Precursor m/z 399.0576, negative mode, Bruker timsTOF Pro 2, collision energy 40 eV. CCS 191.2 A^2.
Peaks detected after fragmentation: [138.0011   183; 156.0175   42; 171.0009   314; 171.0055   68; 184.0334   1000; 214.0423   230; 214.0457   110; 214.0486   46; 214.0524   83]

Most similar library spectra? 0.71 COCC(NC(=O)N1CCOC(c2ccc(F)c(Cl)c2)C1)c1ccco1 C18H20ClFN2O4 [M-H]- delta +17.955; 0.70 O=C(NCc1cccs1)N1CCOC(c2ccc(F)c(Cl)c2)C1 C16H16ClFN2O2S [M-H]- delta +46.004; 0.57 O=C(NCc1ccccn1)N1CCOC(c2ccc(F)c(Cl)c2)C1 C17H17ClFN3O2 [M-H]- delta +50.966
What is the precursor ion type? [M+HCOO]-
Give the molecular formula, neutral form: C16H16ClFN2O2S
Structure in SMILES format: O=C(NCc1ccsc1)N1CCOC(c2ccc(F)c(Cl)c2)C1
Chemical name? 2-(3-chloro-4-fluorophenyl)-N-[(thiophen-3-yl)methyl]morpholine-4-carboxamide
